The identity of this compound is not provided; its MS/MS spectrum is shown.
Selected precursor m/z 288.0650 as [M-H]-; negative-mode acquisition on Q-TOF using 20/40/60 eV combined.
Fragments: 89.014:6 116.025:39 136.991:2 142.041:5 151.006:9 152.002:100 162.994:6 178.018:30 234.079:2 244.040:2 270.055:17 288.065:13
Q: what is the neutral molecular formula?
C13H12ClN5O
Suggested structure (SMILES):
N#Cc1cnc(NC2CC(O)C2n2cccn2)c(Cl)c1
Give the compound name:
5-chloro-6-{[(1S,2R,3R)-3-hydroxy-2-(1H-pyrazol-1-yl)cyclobutyl]amino}pyridine-3-carbonitrile
